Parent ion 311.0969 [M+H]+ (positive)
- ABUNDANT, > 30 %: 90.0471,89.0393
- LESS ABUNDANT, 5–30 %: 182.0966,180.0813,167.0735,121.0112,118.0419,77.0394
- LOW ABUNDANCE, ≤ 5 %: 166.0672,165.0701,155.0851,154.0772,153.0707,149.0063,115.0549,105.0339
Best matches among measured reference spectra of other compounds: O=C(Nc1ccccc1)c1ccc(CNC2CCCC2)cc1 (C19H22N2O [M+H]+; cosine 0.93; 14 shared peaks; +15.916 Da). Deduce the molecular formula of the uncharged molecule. C16H14N4OS. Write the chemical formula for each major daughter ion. 182.0966 C13H12N+; 167.0735 C12H9N+; 121.0112 C7H5S+; 90.0471 C7H6+; 89.0393 C7H5+. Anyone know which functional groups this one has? amide; thioether; benzene ring. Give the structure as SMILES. O=C(Nc1ccccc1)c1ccc(CSc2nnc[nH]2)cc1. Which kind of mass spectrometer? Bruker timsTOF Pro 2. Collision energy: 60 eV. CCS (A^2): 179.3.
